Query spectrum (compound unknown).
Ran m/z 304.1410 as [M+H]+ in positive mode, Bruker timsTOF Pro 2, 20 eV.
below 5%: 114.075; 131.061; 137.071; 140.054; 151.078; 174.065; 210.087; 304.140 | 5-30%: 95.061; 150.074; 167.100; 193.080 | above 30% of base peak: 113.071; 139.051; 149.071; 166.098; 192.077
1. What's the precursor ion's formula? C14H18N5O3+
2. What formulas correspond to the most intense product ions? 192.077 C9H10N3O2+, 166.098 C8H12N3O+, 149.071 C8H9N2O+, 139.051 C6H7N2O2+, 113.071 C5H9N2O+, 95.061 C5H7N2+
3. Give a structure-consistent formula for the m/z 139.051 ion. C6H7N2O2+
4. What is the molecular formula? C14H17N5O3
5. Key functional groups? amide; urea; pyridine
6. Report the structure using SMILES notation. Cc1nc(NC(=O)NCCC(=O)Nc2ccccn2)oc1C
